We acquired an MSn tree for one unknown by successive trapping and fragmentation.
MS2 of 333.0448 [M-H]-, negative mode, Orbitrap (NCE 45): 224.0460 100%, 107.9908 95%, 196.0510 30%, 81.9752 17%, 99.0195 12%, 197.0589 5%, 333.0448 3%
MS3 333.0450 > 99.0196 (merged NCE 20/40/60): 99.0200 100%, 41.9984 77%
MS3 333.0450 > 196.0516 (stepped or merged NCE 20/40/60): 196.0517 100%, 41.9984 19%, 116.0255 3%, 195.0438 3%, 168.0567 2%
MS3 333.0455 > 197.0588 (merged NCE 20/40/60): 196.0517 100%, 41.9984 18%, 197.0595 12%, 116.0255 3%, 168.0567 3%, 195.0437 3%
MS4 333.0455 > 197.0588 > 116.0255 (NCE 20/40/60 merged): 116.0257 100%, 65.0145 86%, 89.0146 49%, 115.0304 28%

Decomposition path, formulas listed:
C17H9N4O2S- -(C6H3NOS)-> C11H6N3O-
C17H9N4O2S- -(C6H2NOS)-> C11H7N3O-
FORMULA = C17H10N4O2S
SMILES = N#Cc1ccsc1C(=O)Nc1ccc2nc(-c3ccco3)[nH]c2c1
